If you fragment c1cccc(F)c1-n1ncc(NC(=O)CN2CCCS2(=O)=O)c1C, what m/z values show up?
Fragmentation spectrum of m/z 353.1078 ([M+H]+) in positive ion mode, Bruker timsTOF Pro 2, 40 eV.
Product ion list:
peak	m/z	rel_int	Annotation
1	70.066	64	C4H8N+
2	134.027	1000	C4H8NO2S+
3	136.056	33
4	175.066	31	C10H8FN2+
5	192.094	34	C10H11FN3+
6	204.093	113	C11H11FN3+
7	218.073	214	C11H9FN3O+
8	261.115	89	C13H14FN4O+
Ion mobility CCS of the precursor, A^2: 180.6
